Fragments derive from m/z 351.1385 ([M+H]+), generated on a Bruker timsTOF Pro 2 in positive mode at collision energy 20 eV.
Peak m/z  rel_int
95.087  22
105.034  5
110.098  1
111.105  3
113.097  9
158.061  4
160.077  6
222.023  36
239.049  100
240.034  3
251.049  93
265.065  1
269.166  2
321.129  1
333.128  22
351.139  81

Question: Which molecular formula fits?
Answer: C17H22N2O4S
Question: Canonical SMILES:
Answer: Cc1nc(S(=O)(=O)NCC2CCOC(C)C2)c(-c2ccccc2)o1
